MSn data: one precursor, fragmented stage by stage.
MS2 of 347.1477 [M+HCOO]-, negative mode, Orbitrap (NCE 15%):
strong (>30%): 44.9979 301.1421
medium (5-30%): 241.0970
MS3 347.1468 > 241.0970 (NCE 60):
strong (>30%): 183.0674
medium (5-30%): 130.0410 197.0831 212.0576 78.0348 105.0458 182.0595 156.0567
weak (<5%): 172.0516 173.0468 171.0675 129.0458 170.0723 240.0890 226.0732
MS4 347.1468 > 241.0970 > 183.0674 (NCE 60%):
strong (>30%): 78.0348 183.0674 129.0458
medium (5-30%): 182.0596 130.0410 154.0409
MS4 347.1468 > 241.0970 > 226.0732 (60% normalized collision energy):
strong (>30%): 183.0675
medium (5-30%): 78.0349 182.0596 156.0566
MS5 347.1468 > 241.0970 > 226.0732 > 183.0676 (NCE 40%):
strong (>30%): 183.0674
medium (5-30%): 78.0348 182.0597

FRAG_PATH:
C15H19N6O4- -(C3H8NO3)-> C12H11N5O- -(CH3)-> C11H8N5O- -(CHNO)-> C10H7N4-
- What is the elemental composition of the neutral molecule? C14H18N6O2
- Connectivity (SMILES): CCn1nccc1CN(CCO)c1ncnc2onc(C)c12
